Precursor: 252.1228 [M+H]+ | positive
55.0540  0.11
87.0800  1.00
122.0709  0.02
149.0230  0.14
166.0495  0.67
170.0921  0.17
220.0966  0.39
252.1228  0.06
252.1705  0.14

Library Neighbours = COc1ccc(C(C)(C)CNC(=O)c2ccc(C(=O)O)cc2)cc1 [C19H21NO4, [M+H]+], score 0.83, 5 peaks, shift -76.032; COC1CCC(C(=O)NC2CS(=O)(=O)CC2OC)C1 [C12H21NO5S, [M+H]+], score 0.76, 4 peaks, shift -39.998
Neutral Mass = 251.1158
Candidate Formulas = C11H19F2NOS (-0.1 ppm), C13H17NO4 (-0.9 ppm), C7H18N5O3P (+3.2 ppm), C14H18FNS (+4.5 ppm); 5 CHNOPSFCl formulas within 5 ppm
Formula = C13H17NO4
Precursor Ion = C13H18NO4+
Fragments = 220.0966 C12H14NO3+, 166.0495 C8H8NO3+, 149.0230 C8H5O3+, 87.0800 C5H11O+, 55.0540 C4H7+
Instrument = Orbitrap ID-X
Collision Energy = NCE 20
